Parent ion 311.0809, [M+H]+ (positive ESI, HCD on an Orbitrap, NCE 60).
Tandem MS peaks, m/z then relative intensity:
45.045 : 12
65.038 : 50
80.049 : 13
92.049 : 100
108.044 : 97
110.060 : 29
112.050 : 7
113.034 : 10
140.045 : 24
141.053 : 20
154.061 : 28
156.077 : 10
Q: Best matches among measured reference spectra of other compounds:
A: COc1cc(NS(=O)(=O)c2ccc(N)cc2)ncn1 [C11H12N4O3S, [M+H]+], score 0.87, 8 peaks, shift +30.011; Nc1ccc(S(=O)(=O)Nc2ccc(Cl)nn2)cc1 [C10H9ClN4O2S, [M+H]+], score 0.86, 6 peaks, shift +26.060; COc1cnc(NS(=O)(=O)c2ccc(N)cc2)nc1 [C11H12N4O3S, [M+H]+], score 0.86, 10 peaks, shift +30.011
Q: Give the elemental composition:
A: C12H14N4O4S
Q: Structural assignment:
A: COc1ncnc(NS(=O)(=O)c2ccc(N)cc2)c1OC
Q: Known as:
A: Sulfadoxine
